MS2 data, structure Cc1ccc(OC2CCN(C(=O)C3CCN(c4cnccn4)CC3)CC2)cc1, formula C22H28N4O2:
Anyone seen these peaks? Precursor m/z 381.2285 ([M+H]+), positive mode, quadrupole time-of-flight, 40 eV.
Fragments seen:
Peak m/z,RA
82.066,0.02
84.082,0.08
96.057,0.02
108.056,0.79
122.073,0.03
134.072,0.16
146.072,0.03
160.088,0.06
162.103,0.99
172.088,0.10
190.099,1.00
192.139,0.09
286.182,0.03
381.230,0.05
